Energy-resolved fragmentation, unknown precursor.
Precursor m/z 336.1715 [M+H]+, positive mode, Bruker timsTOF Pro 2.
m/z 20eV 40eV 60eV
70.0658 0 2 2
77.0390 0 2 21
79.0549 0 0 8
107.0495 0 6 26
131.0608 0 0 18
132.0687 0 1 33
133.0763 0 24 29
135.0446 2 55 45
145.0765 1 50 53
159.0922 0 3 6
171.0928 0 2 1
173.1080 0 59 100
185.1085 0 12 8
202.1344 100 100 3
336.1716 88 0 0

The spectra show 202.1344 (C12H16N3+) as the strongest signal at low energy, with 173.1080 (C11H13N2+) taking its place at high energy.
FRAGMENTS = 202.1344 C12H16N3+; 185.1085 C12H13N2+; 173.1080 C11H13N2+; 145.0765 C9H9N2+; 135.0446 C8H7O2+; 133.0763 C8H9N2+; 132.0687 C8H8N2+; 131.0608 C8H7N2+
FORMULA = C20H21N3O2
SMILES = Cc1ccc(O)c(C(=O)N2CCCC(c3nc4ccccc4[nH]3)C2)c1
